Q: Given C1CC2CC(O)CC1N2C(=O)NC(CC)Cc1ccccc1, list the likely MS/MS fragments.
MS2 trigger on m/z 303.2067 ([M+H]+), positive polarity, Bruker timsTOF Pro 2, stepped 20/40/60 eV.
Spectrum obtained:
-----
303.2084 = 1.00
128.1078 = 0.40
91.0551 = 0.31
93.0706 = 0.17
154.0870 = 0.08
77.0396 = 0.07
84.0817 = 0.06
171.1137 = 0.04
136.0769 = 0.02
-----
Ion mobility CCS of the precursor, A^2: 170.0
